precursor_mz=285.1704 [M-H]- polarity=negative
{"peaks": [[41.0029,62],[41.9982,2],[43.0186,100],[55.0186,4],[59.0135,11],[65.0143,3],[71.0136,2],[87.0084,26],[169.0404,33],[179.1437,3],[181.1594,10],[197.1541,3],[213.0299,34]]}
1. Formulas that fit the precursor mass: C9H19FN10 (-0.5 ppm), C15H26O5 (-1.2 ppm), C11H22F4N4 (-1.3 ppm), C16H27FOS (+3.5 ppm), C16H30S2 (-4.3 ppm); 6 CHNOPSFCl formulas within 5 ppm
2. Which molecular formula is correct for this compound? C15H26O5
3. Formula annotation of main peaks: 181.1594 C12H21O-; 87.0084 C3H3O3-; 59.0135 C2H3O2-; 43.0186 C2H3O-; 41.0029 C2HO-
4. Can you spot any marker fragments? 59.0135 = acetate or sugar cross-ring ion
5. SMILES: C=CCCCCCCCCC(C(=O)O)C(O)CC(=O)O
6. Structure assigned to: 2-Dec-9-enyl-3-hydroxypentanedioic acid
7. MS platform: Orbitrap ID-X
8. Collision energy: 60% (normalized)
